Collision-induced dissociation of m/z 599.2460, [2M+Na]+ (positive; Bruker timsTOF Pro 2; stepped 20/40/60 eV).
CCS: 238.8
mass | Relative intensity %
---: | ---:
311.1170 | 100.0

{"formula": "C16H17FN2O2", "fragments": "311.1170 C16H17FN2NaO2+"}
